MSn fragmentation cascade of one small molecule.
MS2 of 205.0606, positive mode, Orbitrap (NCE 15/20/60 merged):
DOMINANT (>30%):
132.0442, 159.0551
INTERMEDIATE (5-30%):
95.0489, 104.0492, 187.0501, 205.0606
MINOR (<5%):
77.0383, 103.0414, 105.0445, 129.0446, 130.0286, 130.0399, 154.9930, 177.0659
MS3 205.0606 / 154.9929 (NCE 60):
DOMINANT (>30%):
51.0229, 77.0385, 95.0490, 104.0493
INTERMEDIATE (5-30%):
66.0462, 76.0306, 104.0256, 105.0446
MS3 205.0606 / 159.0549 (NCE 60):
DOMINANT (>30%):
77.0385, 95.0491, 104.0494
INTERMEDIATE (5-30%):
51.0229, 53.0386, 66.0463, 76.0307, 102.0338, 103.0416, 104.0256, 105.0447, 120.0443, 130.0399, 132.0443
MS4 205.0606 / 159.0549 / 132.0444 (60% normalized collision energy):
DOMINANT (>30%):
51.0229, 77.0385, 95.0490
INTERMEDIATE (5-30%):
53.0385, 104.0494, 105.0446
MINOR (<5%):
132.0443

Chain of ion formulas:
C10H9N2O3+, minus CH2O2 gives C9H7N2O+, minus CHN gives C8H6NO+
{"adduct": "[M+H]+", "formula": "C10H8N2O3", "smiles": "O=C(O)Cn1ncc2ccccc2c1=O"}
